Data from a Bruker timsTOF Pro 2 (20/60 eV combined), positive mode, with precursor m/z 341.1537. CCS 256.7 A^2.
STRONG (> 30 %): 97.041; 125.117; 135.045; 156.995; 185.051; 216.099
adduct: [M+H]+
formula: C16H24N2O4S
name: 1-(1,1-dioxo-1lambda6-thian-3-yl)-3-[2-(2-methoxyphenyl)propan-2-yl]urea
smiles: COc1ccccc1C(C)(C)NC(=O)NC1CCCS(=O)(=O)C1
